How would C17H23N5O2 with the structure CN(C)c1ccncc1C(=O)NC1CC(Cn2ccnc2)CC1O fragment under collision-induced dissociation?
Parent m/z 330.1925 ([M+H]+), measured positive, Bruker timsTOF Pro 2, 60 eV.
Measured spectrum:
#mass|Relative|Ion
69.046|0.047|C3H5N2+
78.035|0.193|C5H4N+
80.051|0.144|C5H6N+
92.050|0.461|C6H6N+
93.047|0.087|C5H5N2+
93.058|0.148|C6H7N+
94.066|0.473|C6H8N+
105.046|0.081|C6H5N2+
106.049|0.047|
106.054|0.140|C6H6N2+
119.061|0.126|C7H7N2+
121.077|0.875|C7H9N2+
133.064|0.046|
137.072|0.068|C7H9N2O+
149.072|1.000|C8H9N2O+
